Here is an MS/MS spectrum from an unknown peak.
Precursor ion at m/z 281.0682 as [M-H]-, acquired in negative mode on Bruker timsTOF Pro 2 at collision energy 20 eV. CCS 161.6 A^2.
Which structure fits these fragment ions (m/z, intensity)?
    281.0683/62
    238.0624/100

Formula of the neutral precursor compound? C14H10N4O3. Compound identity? 2-hydroxy-N-[4-(1,3,4-oxadiazol-2-yl)phenyl]pyridine-3-carboxamide. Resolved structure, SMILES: O=C(Nc1ccc(-c2nnco2)cc1)c1cccnc1O.
